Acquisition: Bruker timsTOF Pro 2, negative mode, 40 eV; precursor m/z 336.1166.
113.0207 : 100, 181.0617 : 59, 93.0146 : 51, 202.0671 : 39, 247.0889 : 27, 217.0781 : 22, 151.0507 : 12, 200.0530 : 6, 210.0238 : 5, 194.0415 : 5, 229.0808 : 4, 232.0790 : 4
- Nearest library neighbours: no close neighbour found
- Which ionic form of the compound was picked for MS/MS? [M-H]-
- Formula: C16H17F2N3O3
- Groups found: amide; benzene ring; aryl fluoride
- Can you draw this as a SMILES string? Cc1noc(C(NC(=O)c2cc(F)ccc2F)C2CCOCC2)n1
